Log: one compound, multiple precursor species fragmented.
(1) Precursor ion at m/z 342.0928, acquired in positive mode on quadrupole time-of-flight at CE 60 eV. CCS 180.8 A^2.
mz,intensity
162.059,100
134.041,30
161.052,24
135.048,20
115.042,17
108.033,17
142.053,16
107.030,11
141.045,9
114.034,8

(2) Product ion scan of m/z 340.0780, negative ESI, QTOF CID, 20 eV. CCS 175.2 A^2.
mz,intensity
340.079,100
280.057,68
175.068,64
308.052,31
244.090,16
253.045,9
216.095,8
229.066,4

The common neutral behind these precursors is 341.0855 from 342.0928 as [M+H]+, 341.0853 from 340.0780 as [M-H]-.
formula: C14H16FN3O4S
fragments: from the [M-H]- precursor, 308.052 C13H11FN3O3S-; 280.057 C12H11FN3O2S-; 253.045 C11H10FN2O2S-
smiles: COC(=O)C(C)(C)NS(=O)(=O)c1ccc(-n2cccn2)c(F)c1
